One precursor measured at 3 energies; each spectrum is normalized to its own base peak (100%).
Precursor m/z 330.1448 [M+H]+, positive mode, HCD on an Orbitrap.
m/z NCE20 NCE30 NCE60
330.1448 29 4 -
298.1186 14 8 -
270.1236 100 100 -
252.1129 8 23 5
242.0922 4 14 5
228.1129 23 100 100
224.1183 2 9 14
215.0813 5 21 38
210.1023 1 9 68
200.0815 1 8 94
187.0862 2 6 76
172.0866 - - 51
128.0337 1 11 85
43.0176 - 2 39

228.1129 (C13H14N3O+) becomes the base peak at high energy, while 270.1236 (C15H16N3O2+) holds that role at low energy.
Formula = C17H19N3O4
Smiles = COCC(=O)N1CCCc2ccc(NC(=O)c3cc(C)on3)cc21
